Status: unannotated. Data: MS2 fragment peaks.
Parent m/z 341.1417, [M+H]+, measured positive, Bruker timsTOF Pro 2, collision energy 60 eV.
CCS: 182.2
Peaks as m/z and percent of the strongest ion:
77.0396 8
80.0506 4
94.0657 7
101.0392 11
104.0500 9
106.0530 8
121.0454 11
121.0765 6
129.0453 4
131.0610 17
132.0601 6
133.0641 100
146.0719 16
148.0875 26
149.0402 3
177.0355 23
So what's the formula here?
C18H17FN4O2
Which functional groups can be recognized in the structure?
amide, aniline nitrogen, benzene ring, pyrrolidine, furan, aryl fluoride
Which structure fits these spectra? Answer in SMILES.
Nc1ccc(C2CCCN2C(=O)c2oc3ccc(F)cc3c2C)nn1
